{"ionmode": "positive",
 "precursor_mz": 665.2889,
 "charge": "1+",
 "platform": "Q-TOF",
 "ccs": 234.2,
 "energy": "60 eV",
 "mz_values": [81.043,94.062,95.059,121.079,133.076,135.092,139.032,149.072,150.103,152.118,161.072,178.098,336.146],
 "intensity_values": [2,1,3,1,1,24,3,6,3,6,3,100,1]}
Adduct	[2M+H]+
Formula	C17H21ClN4O
Groups	urea, benzene ring, piperidine, pyrazole, aryl chloride
Smiles	Cc1ccc(Cl)cc1CNC(=O)N1CCC(c2ccn[nH]2)CC1
